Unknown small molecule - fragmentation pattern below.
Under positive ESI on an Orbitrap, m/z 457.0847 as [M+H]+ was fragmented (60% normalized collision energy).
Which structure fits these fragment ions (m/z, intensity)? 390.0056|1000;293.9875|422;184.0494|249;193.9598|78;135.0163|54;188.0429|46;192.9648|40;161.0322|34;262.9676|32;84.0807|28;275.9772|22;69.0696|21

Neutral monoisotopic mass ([M+H]+): 457.0847 - 1.0073 = 456.0774 Da
Allowing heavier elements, C19H20BrF3N4O fits at +0.4 ppm (RDBE 10).
Main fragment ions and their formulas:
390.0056 C17H11BrF2N3O+, loss of C2H10FN
193.9598 C8H5BrN+, loss of C11H16F3N3O
192.9648 C9H6Br+, loss of C10H15F3N4O
188.0429 C7H5F3N3+, loss of C12H16BrNO
161.0322 C6H4F3N2+, loss of C13H17BrN2O
Which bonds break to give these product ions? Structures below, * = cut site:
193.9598 *CC(N*)c1ccc(Br)cc1
188.0429 *c1cc2n(n1)C(C(F)(F)F)CC(*)N2
The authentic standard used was 5-(4-bromophenyl)-2-(1-piperidinylcarbonyl)-7-(trifluoromethyl)-4,5,6,7-tetrahydropyrazolo[1,5-a]pyrimidine, C19H20BrF3N4O, SMILES O=C(c1cc2n(n1)C(C(F)(F)F)CC(c1ccc(Br)cc1)N2)N1CCCCC1.
